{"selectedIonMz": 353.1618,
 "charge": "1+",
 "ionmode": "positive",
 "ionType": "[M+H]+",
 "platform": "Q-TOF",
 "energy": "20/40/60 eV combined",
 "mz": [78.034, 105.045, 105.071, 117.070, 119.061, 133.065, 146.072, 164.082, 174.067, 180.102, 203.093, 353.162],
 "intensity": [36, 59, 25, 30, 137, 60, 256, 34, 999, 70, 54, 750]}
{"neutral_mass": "352.1535", "formula": "C19H20N4O3", "rdbe": "12", "smiles": "Cc1cc2ncc(C(=O)NCC(Cc3ccccc3)C(=O)O)c(C)n2n1"}
